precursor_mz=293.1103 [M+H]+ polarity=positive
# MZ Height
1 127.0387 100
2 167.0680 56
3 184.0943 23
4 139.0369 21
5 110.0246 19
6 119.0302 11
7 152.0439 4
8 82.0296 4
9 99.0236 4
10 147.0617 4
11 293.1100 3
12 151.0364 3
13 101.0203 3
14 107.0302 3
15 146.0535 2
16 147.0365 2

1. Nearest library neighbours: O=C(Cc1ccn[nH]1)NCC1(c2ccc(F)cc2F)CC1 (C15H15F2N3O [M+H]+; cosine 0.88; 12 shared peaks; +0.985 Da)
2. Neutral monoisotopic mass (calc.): 292.1023
3. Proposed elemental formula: C15H14F2N2O2
4. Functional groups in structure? amide, benzene ring, aryl fluoride
5. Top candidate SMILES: O=C(Cc1ccon1)NCC1(c2ccc(F)cc2F)CC1
6. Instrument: Bruker timsTOF Pro 2
7. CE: 20/40/60 eV combined
8. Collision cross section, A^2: 163.2
